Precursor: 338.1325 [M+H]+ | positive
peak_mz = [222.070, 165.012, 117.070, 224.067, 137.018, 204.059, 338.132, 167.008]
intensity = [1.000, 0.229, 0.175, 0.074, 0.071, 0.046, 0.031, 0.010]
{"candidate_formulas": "C14H22F2NO4P (-0.7 ppm), C19H19N3OS (+1.0 ppm), C15H19N3O6 (-6.4 ppm), C11H20FN5O4S (+9.6 ppm); 58 CHNOPSFCl formulas within 10 ppm", "formula": "C19H19N3OS", "smiles": "O=C(Cc1cn2ccsc2n1)N(C1CC1)C1CCc2ccccc21", "instrument": "Bruker timsTOF Pro 2", "collision_energy": "20 eV", "ccs": "181.6"}
